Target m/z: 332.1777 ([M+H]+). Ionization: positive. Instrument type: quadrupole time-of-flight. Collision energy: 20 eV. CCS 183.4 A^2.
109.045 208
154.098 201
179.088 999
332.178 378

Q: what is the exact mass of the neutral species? 331.1696
Neutral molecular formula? C18H22FN3O2
What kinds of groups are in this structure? amide, benzene ring, pyrazole, aryl fluoride
Enter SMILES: Cc1cc(C)n(CC(=O)NC(c2ccc(F)cc2)C2CCCO2)n1
